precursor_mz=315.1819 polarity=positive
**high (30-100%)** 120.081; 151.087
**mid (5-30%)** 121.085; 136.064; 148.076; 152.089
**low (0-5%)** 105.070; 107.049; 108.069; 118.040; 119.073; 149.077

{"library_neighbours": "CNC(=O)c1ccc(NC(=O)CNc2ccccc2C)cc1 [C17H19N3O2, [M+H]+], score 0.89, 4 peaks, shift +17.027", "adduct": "[M+H]+", "formula": "C17H22N4O2", "name": "1-methyl-N-{[4-(methylcarbamoyl)phenyl]methyl}-5-(propan-2-yl)-1H-pyrazole-3-carboxamide", "smiles": "c1cc(CNC(=O)c2cc(C(C)C)n(C)n2)ccc1C(=O)NC", "instrument": "Bruker timsTOF Pro 2", "collision_energy": "40 eV", "ccs": "188.3"}
